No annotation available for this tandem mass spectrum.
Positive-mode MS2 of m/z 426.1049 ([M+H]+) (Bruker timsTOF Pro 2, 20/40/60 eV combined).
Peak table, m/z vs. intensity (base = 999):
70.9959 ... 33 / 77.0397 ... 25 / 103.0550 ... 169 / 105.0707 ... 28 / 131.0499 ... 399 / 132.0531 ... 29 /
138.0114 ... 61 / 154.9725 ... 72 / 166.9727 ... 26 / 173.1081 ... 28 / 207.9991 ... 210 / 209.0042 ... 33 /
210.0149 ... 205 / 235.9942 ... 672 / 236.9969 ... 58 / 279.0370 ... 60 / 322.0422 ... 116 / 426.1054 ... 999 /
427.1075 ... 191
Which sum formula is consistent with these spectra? C22H20ClN3O2S
Deduced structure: Cc1nc(-c2cccc(Cl)c2)sc1C(=O)N1CCNC(=O)CC1c1ccccc1
Compound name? 1-[2-(3-chlorophenyl)-4-methyl-1,3-thiazole-5-carbonyl]-7-phenyl-1,4-diazepan-5-one
